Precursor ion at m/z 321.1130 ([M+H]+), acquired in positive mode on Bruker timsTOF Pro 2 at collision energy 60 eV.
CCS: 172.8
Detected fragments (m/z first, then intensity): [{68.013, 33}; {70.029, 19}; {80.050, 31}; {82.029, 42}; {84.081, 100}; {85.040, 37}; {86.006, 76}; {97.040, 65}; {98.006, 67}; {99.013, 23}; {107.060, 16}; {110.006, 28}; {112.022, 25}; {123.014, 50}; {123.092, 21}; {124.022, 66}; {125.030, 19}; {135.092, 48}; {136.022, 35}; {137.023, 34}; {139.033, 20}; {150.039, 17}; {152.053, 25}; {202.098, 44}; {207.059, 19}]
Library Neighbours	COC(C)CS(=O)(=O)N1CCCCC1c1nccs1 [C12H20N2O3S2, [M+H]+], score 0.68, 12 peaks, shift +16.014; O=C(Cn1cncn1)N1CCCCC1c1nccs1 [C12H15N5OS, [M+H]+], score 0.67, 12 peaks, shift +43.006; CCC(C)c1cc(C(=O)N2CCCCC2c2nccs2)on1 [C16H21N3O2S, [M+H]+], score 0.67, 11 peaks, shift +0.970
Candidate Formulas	C13H16N6O2S (+0.6 ppm), C21H12N4 (-1.5 ppm), C10H23ClFN2O4P (-3.4 ppm), C12H18ClF5N2 (-6.7 ppm), C20H17ClN2 (-7.2 ppm); 65 CHNOPSFCl formulas within 10 ppm
Formula	C13H16N6O2S
Fragments	124.022 C6H6NS+; 123.014 C6H5NS+; 98.006 C4H4NS+; 86.006 C3H4NS+; 84.081 C5H10N+
Diagnostic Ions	84.081 = tetrahydropyridinium (piperidine type)
Smiles	NC(=O)Cn1cc(C(=O)N2CCCCC2c2nccs2)nn1
Name	2-{4-[2-(1,3-thiazol-2-yl)piperidine-1-carbonyl]-1H-1,2,3-triazol-1-yl}acetamide
